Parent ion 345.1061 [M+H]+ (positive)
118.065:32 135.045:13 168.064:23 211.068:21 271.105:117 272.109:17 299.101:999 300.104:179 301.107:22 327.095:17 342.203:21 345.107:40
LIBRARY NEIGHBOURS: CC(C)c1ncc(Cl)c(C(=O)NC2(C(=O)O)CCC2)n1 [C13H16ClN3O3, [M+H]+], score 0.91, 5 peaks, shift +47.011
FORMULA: C15H15F3N2O4
FRAGMENTS: 299.101 C14H14F3N2O2+; 271.105 C13H14F3N2O+; 118.065 C8H8N+
SMILES: O=C(CC(F)(F)F)NC1CCN(C(C(=O)O)c2ccccc2)C1=O
INSTRUMENT: Bruker timsTOF Pro 2
COLLISION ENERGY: 20 eV
CCS: 173.3
